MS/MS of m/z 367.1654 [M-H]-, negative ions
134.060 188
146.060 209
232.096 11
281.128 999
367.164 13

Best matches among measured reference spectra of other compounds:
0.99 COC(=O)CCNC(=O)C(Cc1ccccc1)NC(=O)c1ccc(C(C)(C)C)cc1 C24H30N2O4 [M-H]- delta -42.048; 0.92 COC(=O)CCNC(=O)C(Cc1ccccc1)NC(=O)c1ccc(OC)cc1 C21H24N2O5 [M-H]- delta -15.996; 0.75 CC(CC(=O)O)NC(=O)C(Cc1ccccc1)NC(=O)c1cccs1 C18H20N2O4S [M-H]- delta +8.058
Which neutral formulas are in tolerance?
C21H24N2O4 (-2.5 ppm), C12H26FN6O4P (-2.8 ppm), C11H25ClF4N6O (+3.3 ppm), C14H29N2O7P (+3.9 ppm); 32 CHNOPSFCl formulas within 5 ppm
Which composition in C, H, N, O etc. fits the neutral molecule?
C21H24N2O4
Identify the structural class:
Peptidomimetics / Hybrid peptides
Annotated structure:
COC(=O)CCNC(=O)C(Cc1ccccc1)NC(=O)c1ccc(C)cc1
Which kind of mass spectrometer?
Orbitrap ID-X
Energy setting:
NCE 15
